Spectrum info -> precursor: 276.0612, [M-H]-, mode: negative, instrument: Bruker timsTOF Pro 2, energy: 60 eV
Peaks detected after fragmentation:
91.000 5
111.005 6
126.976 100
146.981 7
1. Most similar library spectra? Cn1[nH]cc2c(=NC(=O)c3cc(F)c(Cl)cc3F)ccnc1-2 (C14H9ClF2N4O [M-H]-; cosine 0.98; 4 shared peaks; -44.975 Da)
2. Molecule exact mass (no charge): 277.0681
3. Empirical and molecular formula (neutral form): C12H14ClF2NO2
4. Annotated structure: CCC(O)CCNC(=O)c1cc(F)c(Cl)cc1F
5. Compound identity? 4-chloro-2,5-difluoro-N-(3-hydroxypentyl)benzamide
